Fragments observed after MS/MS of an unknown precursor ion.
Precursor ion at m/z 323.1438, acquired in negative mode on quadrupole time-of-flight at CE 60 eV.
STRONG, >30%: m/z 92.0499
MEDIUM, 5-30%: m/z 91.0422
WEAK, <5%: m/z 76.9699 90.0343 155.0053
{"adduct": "[M-H]-", "formula": "C16H24N2O3S", "smiles": "CC1CCCC(C(=O)NCCS(=O)(=O)Nc2ccccc2)C1"}
